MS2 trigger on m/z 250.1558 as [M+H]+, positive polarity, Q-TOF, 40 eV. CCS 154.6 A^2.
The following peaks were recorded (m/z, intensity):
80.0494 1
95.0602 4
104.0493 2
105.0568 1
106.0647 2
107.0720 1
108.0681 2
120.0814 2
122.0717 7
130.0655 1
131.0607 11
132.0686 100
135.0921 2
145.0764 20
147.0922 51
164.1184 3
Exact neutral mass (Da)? 249.1477
MolecularFormula: C13H19N3O2
Anyone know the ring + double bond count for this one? 6
Structure, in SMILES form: COCCC(=O)NC(c1nccc(C)n1)C1CC1
